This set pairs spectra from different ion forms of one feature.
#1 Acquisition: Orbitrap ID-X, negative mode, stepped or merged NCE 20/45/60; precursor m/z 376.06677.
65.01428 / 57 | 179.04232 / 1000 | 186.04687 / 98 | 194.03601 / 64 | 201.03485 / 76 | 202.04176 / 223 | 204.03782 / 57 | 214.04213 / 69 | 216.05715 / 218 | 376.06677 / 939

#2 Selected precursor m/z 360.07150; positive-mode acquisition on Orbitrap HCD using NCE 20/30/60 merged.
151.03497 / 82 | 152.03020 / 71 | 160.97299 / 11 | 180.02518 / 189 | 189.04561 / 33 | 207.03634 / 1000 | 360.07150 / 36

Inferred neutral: 377.0740 from 376.06677 as [M-H]-; 377.0748 from 360.07150 as [M+H-H2O]+
1. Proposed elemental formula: C18H14ClF2N3O2
2. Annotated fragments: from the [M-H]- precursor, 214.04213 C11H5FN3O-, 202.04176 C10H5FN3O-, 194.03601 C11H4N3O-, 186.04687 C10H5FN3-, 179.04232 C9H5F2N2-
3. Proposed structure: O=C(NCC(O)c1cccc(Cl)c1)c1cn[nH]c1-c1c(F)cccc1F
